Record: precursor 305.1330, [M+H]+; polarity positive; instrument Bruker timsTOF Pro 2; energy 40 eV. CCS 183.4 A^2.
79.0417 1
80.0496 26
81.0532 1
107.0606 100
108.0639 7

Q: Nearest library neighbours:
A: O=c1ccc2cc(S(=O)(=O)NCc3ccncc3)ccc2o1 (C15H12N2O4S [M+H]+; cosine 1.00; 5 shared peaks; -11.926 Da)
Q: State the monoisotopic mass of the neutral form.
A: 304.1245
Q: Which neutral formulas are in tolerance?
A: C21H17FO (-2.0 ppm), C7H22FN6O2PS (+3.5 ppm), C16H20N2O2S (+3.9 ppm), C21H20S (-9.4 ppm); 44 CHNOPSFCl formulas within 10 ppm
Q: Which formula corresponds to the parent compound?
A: C16H20N2O2S
Q: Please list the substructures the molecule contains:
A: sulfonamide; benzene ring; pyridine
Q: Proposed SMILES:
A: CCC(C)c1ccc(S(=O)(=O)NCc2ccncc2)cc1
